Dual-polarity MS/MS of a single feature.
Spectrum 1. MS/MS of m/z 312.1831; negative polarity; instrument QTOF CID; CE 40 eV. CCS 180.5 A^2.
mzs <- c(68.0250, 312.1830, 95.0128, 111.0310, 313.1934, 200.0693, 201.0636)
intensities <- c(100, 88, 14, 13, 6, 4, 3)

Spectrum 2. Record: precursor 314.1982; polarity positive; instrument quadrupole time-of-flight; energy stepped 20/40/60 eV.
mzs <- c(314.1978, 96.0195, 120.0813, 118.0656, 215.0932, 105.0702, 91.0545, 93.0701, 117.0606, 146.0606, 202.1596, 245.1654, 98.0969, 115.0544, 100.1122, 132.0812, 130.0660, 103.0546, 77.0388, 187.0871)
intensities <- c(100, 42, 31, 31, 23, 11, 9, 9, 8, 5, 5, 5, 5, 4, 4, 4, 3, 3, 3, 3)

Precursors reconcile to 313.1904 from 312.1831 as [M-H]-; 313.1909 from 314.1982 as [M+H]+.
Candidate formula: C17H23N5O
Key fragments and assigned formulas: from the [M-H]- precursor, 200.0693 C10H8N4O-, 111.0310 C3H3N4O-, 95.0128 C3HN3O-, 68.0250 C2H2N3-
Substance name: N-({2-[(azepan-1-yl)methyl]phenyl}methyl)-1H-1,2,3-triazole-4-carboxamide
2D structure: O=C(NCc1ccccc1CN1CCCCCC1)c1c[nH]nn1
